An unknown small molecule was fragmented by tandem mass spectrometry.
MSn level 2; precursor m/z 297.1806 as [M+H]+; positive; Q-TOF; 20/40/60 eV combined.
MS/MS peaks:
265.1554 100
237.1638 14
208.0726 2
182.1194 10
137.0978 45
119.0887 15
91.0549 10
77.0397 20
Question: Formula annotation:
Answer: C15H24N2O4
Question: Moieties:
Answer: ester, lactam, methoxy
Question: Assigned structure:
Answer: COC(=O)CCC1NC(=O)C(CC2CCCC2)CNC1=O
